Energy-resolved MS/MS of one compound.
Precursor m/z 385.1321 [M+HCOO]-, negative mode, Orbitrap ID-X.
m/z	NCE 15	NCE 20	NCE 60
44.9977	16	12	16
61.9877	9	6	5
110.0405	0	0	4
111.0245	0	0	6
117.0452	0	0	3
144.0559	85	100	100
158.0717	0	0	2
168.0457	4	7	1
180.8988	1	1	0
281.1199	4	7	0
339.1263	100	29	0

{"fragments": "339.1263 C18H16FN4O2-", "formula": "C18H17FN4O2", "smiles": "O=C(COc1ccc(F)cc1)NCCn1cc(-c2ccncc2)cn1"}
